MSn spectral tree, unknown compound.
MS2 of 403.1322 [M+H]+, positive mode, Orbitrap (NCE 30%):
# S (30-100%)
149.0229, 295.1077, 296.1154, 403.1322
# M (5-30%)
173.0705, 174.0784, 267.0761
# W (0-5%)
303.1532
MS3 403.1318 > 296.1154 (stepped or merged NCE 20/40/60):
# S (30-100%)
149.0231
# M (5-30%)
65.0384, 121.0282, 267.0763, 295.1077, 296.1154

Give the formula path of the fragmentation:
C20H23N2O5S+ -(C3H7O2S)-> C17H16N2O3+
Formula: C20H22N2O5S
Inferred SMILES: CCCS(=O)(=O)N1CCCc2ccc(NC(=O)c3ccc4c(c3)OCO4)cc21
